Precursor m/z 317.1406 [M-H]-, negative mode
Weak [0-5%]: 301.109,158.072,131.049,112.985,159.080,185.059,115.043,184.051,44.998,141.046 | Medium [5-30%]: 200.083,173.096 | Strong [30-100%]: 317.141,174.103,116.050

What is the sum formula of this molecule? C19H18N4O
Assigned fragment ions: 301.109 C18H13N4O-, 200.083 C11H10N3O-, 174.103 C10H12N3-, 173.096 C10H11N3-, 158.072 C9H8N3-, 131.049 C7H5N3-, 116.050 C8H6N-
Which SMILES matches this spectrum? CC(C)c1nc2ccc(NC(=O)c3cccc4[nH]ccc34)cc2[nH]1
Compound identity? EiM08-38465
Instrument: Orbitrap ID-X
CE: merged NCE 20/45/60
